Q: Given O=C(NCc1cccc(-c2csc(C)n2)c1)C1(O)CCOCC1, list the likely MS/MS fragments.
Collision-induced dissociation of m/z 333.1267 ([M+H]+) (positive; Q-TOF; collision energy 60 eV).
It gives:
68.980 | 4 (C3HS+) / 77.039 | 3 (C6H5+) / 103.055 | 19 / 115.055 | 5 / 121.010 | 2 / 147.027 | 100 / 173.030 | 4 (C10H7NS+) / 187.045 | 3 (C11H9NS+) /
188.053 | 37 (C11H10NS+)
